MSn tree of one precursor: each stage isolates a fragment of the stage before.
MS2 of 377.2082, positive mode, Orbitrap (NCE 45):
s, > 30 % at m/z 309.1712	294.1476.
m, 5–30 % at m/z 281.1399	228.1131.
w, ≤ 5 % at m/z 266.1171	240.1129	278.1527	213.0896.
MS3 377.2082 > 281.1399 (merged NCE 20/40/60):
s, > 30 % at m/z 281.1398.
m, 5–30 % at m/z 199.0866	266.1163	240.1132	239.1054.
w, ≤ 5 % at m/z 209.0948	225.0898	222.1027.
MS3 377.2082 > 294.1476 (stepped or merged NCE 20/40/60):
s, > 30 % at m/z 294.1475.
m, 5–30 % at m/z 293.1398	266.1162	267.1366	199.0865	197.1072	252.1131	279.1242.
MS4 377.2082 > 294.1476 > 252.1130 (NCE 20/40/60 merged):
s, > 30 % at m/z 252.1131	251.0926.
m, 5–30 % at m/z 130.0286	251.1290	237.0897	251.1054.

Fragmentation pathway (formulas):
C21H25N6O+ -(C5H8N2)-> C16H17N4O+
C21H25N6O+ -(C4H7N2)-> C17H18N4O+ -(C2H4N)-> C15H14N3O+
1. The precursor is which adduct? [M+H]+
2. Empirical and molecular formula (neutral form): C21H24N6O
3. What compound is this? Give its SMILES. COc1ccccc1-c1c(C)nn2c(NCCCn3ccnc3)cc(C)nc12
